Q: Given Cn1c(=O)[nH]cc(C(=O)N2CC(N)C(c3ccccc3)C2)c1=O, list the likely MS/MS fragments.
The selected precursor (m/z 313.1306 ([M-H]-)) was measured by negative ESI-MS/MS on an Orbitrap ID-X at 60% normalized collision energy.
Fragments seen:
(41.998 100) = CNO-
(55.030 18) = C2H3N2-
(125.035 8) = C5H5N2O2-
(124.027 5) = C5H4N2O2-
(313.130 4) = C16H17N4O3-
(83.025 4) = C3H3N2O-
(107.025 4) = C5H3N2O-
(111.056 3) = C5H7N2O-
(65.998 2) = C3NO-
(96.033 2) = C4H4N2O-
